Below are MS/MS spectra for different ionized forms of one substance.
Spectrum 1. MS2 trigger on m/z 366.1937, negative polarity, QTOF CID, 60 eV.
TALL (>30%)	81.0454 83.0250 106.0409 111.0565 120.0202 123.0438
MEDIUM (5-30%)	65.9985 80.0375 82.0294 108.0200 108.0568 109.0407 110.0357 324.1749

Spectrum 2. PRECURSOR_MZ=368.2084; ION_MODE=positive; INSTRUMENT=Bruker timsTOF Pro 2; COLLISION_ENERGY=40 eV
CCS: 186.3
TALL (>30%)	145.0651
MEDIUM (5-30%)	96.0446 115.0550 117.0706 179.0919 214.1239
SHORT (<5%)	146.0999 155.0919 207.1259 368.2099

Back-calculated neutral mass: 367.2010 from 366.1937 as [M-H]-, 367.2011 from 368.2084 as [M+H]+.
formula	C20H25N5O2
fragments	from the [M+H]+ precursor, 214.1239 C14H16NO+; 145.0651 C10H9O+; 117.0706 C9H9+; 115.0550 C9H7+; 96.0446 C5H6NO+
smiles	CN(Cc1cc(=O)[nH]c(N)n1)C1CCN(C(=O)c2cccc3c2CCC3)C1
